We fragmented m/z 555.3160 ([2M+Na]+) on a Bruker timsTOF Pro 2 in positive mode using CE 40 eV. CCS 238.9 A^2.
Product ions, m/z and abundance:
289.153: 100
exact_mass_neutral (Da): 266.1630. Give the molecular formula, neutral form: C14H22N2O3.
